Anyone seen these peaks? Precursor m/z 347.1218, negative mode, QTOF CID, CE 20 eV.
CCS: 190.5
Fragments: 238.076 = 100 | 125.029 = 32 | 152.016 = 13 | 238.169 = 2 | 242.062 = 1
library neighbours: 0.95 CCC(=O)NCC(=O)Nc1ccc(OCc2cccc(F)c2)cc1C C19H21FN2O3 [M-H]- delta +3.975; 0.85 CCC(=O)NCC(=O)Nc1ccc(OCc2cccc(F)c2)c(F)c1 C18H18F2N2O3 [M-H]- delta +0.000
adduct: [M-H]-
neutral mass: 348.1285
candidate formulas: C13H21F5N2OS (-1.1 ppm), C18H18F2N2O3 (+1.5 ppm), C10H25N2O9P (-2.0 ppm), C12H23ClF2N2O5 (+7.8 ppm); 84 CHNOPSFCl formulas within 10 ppm
formula: C18H18F2N2O3
smiles: CC(=O)NC(C)C(=O)Nc1ccc(OCc2cccc(F)c2)c(F)c1
